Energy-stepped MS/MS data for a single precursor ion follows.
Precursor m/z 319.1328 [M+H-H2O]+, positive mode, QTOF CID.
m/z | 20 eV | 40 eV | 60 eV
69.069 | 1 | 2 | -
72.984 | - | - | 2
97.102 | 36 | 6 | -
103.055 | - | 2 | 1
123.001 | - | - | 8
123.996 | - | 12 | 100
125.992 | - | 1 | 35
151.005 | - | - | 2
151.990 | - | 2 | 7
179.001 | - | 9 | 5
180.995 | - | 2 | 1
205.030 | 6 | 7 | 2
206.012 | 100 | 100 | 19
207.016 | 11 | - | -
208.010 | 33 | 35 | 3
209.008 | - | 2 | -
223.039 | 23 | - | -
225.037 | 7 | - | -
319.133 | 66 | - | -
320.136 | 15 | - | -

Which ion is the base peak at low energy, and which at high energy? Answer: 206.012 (C9H5ClN3O+) and 123.996 (C6H3ClN+), respectively.
Question: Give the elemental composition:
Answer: C16H21ClN4O2
Question: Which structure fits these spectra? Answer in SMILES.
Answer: CCC(NC(=O)c1cc(Cl)ccc1-n1cncn1)C(O)C(C)C
